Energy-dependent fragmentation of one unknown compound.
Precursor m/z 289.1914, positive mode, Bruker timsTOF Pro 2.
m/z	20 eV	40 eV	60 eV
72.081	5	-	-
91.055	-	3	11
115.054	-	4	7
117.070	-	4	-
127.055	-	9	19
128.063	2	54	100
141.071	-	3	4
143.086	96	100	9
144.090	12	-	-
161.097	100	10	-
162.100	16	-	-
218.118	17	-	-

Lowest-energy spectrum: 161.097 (C11H13O+) on top. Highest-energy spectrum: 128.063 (C10H8+) on top.
What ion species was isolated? [M+H]+. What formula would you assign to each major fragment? 218.118 C13H16NO2+; 161.097 C11H13O+; 143.086 C11H11+; 128.063 C10H8+; 127.055 C10H7+; 91.055 C7H7+. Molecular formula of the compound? C17H24N2O2. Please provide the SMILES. CC(C)Cc1ccccc1C(=O)NCC(=O)NCC1CC1.
